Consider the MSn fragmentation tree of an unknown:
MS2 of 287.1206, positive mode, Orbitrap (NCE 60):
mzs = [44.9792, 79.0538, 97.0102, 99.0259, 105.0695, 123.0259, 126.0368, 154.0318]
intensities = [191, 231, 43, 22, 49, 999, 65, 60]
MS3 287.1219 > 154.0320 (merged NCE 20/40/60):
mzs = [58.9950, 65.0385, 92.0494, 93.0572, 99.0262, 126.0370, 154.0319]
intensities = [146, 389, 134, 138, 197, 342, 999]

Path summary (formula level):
C16H19N2OS+ -(C9H11N)-> C7H8NOS+
Q: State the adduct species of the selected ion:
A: [M+H-H2O]+
Q: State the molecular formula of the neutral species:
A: C16H20N2O2S
Q: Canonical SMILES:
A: O=C(NCCc1ccccc1)NCCC(O)c1ccsc1
